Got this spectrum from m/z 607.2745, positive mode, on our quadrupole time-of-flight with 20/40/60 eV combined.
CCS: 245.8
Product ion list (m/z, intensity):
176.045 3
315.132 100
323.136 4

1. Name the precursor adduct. [2M+Na]+
2. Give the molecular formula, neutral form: C15H20N2O4
